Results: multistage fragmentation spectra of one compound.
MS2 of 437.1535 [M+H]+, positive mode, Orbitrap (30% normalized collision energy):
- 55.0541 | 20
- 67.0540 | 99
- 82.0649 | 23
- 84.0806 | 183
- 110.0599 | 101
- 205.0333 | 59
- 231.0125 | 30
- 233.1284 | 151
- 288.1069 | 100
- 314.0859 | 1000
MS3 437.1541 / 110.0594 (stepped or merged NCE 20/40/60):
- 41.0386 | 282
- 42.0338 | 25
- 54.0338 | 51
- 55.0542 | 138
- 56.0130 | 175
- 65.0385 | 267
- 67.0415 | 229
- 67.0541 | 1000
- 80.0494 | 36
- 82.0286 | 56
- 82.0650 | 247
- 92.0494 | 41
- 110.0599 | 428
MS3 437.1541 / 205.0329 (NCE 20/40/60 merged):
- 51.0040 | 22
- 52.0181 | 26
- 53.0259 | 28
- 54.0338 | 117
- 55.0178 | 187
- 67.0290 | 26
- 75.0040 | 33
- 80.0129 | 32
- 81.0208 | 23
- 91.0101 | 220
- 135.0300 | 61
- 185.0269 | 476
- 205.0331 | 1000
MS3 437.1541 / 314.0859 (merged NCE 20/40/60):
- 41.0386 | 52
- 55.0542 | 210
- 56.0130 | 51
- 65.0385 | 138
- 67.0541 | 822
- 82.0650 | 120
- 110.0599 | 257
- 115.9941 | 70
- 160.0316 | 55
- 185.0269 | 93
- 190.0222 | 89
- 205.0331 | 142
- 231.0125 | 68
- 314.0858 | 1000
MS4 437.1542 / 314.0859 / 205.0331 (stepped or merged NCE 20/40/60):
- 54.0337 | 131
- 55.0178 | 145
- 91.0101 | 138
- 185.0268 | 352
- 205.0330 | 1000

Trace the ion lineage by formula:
C19H20F3N6O3+, minus C13H12F3N5O2 gives C6H8NO+
C19H20F3N6O3+, minus C13H16N2O2 gives C6H4F3N4O+
C19H20F3N6O3+, minus C7H9NO gives C12H11F3N5O2+, minus C6H7NO gives C6H4F3N4O+
MolecularFormula: C19H19F3N6O3. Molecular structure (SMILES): COc1ccccc1NC(=O)N1CCC(COc2ccc3nnc(C(F)(F)F)n3n2)C1.
